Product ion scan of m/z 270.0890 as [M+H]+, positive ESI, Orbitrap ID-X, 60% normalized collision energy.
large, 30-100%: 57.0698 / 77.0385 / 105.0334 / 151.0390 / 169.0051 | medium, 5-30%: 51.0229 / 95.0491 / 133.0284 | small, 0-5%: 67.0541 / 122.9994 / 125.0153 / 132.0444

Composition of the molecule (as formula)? C13H16ClNO3
Q: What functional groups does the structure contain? carboxylic acid; amide; benzene ring; aryl chloride
Enter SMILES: CC(C)(C)C(=O)NCc1ccc(Cl)c(C(=O)O)c1
